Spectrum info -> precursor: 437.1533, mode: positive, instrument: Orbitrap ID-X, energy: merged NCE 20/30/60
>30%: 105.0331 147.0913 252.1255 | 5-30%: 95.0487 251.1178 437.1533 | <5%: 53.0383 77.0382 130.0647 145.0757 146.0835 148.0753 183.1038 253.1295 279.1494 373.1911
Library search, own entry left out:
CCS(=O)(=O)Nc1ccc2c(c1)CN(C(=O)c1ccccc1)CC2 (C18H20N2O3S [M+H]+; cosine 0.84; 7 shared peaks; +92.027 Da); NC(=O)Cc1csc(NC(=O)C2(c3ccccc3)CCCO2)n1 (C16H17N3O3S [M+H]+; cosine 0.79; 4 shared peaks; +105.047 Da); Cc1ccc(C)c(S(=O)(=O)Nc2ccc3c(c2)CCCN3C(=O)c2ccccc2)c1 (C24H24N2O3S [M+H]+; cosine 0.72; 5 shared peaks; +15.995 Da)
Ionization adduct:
[M+H]+
Formula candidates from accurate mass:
C24H24N2O4S (+0.8 ppm), C21H28ClF3O2S (+2.2 ppm), C17H18F6N6O (+3.2 ppm), C18H26ClF5O4 (+4.7 ppm), C30H19F3 (+4.9 ppm); 121 CHNOPSFCl formulas within 5 ppm
Formula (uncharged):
C24H24N2O4S
Q: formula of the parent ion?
C24H25N2O4S+
Predicted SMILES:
c1ccccc1OCCS(=O)(=O)Nc1ccc2c(c1)CCCN2C(=O)c1ccccc1
